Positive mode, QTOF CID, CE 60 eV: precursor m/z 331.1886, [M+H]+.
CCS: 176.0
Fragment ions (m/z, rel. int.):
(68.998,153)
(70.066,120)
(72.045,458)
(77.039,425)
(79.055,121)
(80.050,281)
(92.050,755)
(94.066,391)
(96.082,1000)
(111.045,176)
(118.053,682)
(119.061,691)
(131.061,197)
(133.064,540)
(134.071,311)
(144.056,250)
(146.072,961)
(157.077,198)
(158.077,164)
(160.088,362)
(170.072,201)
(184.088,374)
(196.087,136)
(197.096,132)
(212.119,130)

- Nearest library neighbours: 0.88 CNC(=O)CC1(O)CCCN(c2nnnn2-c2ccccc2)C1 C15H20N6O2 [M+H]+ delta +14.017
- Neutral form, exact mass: 330.1804
- Formula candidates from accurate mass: C10H28Cl2N8 (-0.2 ppm), C16H22N6O2 (+2.7 ppm), C13H26ClF3N4 (+4.6 ppm); 37 CHNOPSFCl formulas within 10 ppm
- Give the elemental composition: C16H22N6O2
- Any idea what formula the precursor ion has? C16H23N6O2+
- Assign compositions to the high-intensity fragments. 96.082 C6H10N+; 94.066 C6H8N+; 92.050 C6H6N+; 77.039 C6H5+; 72.045 C3H6NO+
- Which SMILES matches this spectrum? CN(C)C(=O)CC1(O)CCCN(c2nnnn2-c2ccccc2)C1
